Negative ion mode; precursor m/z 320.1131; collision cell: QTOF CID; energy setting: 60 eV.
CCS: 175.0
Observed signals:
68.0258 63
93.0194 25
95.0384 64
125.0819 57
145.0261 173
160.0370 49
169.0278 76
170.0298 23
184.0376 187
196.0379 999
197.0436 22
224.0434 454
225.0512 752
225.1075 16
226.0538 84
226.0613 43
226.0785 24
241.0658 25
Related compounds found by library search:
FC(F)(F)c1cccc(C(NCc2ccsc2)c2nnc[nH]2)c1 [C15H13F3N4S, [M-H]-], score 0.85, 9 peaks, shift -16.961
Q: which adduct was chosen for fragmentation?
[M-H]-
Possible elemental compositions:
C15H14F3N5 (+0.8 ppm), C12H23N3O3S2 (+7.1 ppm), C7H15F4N7O3 (+9.7 ppm); 48 CHNOPSFCl formulas within 10 ppm
Which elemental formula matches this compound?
C15H14F3N5
Propose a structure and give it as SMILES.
FC(F)(F)c1cccc(C(NCc2cc[nH]c2)c2nnc[nH]2)c1
Best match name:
[(1H-pyrrol-3-yl)methyl][(4H-1,2,4-triazol-3-yl)[3-(trifluoromethyl)phenyl]methyl]amine
